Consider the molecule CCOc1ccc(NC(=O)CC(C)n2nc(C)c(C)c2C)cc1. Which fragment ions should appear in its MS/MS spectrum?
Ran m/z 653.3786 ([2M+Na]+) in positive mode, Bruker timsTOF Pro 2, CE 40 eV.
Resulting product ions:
338.1832 100
264.0553 14
228.1008 46
